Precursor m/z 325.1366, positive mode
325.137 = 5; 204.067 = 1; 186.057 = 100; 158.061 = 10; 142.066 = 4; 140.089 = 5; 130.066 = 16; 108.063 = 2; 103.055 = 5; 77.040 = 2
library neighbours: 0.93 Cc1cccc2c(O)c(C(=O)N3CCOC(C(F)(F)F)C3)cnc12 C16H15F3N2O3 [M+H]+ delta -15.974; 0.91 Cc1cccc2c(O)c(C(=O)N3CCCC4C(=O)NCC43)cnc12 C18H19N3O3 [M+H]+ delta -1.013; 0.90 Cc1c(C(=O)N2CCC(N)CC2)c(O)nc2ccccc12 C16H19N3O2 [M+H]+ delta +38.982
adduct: [M+H]+
formula: C16H18F2N2O3
smiles: C(CN(CC(F)F)C(=O)c1cnc2c(C)cccc2c1O)OC
instrument: Bruker timsTOF Pro 2
collision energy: 20/40/60 eV combined
ccs: 170.8
